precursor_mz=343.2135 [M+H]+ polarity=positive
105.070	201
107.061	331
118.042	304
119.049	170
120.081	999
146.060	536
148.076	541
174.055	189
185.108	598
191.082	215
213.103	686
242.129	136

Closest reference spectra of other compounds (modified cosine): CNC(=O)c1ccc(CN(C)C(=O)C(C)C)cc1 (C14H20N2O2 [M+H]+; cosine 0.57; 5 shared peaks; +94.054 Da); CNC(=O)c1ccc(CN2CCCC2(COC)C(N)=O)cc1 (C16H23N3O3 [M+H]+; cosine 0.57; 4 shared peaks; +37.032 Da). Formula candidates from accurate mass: C12H26N10S (-0.1 ppm), C16H27FN4O3 (-1.4 ppm), C19H26N4O2 (+1.9 ppm), C13H31ClN4O4 (+8.3 ppm); 35 CHNOPSFCl formulas within 10 ppm. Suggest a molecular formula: C19H26N4O2. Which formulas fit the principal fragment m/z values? 213.103 C13H13N2O+, 185.108 C12H13N2+, 120.081 C8H10N+. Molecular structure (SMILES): Cc1cc(C)n(Cc2ccc(C(=O)NCC(=O)NC(C)(C)C)cc2)n1. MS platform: Bruker timsTOF Pro 2. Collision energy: 40 eV. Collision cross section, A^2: 200.2.
